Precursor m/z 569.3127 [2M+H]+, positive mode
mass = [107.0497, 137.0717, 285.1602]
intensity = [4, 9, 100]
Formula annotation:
C17H20N2O2
What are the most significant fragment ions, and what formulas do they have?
285.1602 C17H21N2O2+, 137.0717 C7H9N2O+, 107.0497 C7H7O+
Index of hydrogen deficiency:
9
Structure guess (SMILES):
CC(CCc1ccc(O)cc1)NC(=O)Cc1cccnc1
Instrument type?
Bruker timsTOF Pro 2
CE:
stepped 20/40/60 eV
CCS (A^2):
226.6
